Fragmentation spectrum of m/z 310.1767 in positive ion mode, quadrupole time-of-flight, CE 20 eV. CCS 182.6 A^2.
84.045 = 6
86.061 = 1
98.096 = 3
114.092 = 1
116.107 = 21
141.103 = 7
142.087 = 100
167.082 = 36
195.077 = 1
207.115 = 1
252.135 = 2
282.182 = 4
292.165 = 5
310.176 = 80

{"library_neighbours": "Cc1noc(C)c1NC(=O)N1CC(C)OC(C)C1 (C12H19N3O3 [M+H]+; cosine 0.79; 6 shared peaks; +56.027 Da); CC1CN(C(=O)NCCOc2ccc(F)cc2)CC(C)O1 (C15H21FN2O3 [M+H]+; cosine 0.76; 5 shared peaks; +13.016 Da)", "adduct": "[M+H]+", "neutral_mass": "309.1689", "formula": "C15H23N3O4", "smiles": "CC1CN(C(=O)C(=O)Nc2cc(C(C)(C)C)on2)CC(C)O1"}
